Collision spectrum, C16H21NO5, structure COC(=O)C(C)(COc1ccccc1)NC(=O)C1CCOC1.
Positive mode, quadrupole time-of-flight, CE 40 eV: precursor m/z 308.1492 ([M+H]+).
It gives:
mass/charge, Int., assignment
71.0492, 8, C4H7O+
84.0444, 17, C4H6NO+
85.0284, 16, C4H5O2+
99.0444, 17, C5H7O2+
105.0704, 32, C8H9+
116.0709, 14, C5H10NO2+
124.0762, 49, C7H10NO+
133.0654, 58, C9H9O+
137.0600, 7, C8H9O2+
150.0919, 100, C9H12NO+
154.0863, 20, C8H12NO2+
214.1075, 11, C10H16NO4+
